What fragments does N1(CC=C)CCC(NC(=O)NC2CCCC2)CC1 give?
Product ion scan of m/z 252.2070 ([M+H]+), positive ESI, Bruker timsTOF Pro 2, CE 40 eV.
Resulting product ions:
strong (>30%): 124.112
medium (5-30%): 70.065 82.065 94.065 96.081 122.097 125.071 167.119
weak (<5%): 68.050 69.070 84.081 109.089
Collision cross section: 162.7
